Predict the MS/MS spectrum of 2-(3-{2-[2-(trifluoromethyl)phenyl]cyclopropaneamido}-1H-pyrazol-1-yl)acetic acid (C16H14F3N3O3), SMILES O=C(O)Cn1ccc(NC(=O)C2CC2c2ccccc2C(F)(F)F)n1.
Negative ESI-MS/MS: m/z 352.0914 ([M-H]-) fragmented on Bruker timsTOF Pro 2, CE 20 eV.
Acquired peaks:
228.064 100 C11H9F3NO-
268.089 4 C15H11FN3O-
288.095 6 C15H12F2N3O-
308.101 23 C15H13F3N3O-
352.091 31 C16H13F3N3O3-
